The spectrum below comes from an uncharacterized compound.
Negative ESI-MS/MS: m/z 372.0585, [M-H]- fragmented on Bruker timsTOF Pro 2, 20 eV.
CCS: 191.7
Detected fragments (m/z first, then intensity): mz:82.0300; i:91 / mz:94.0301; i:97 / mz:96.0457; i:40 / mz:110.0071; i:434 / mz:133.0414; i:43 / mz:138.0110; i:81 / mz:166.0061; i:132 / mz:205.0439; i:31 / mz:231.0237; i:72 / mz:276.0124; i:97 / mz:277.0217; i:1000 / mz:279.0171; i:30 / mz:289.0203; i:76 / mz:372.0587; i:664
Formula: C18H16ClN3O2S
Smiles: Cc1cc(CSc2ncccc2C(=O)NCc2cccc(Cl)c2)no1
